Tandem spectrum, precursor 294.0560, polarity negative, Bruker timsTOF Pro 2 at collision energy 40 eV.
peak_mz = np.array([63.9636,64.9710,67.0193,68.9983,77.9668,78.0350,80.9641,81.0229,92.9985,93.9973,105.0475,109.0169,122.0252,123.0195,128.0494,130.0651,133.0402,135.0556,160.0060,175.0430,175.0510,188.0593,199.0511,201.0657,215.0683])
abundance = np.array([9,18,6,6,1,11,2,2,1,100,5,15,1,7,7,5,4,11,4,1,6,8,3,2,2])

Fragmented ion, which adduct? [M-H]-. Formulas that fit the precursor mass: C12H13N3O4S (+2.0 ppm), C13H9N7S (-2.5 ppm), C15H10ClN5 (+2.7 ppm), C11H15ClFNO5 (+3.4 ppm), C11H16F2NO2PS (+8.6 ppm); 50 CHNOPSFCl formulas within 10 ppm. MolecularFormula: C12H13N3O4S. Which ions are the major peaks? 109.0169 C5H3NO2-; 93.9973 CH4NO2S-; 64.9710 HO2S-. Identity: 5-(methylsulfamoyl)-N-[(pyridin-3-yl)methyl]furan-3-carboxamide. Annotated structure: CNS(=O)(=O)c1cc(C(=O)NCc2cccnc2)co1.
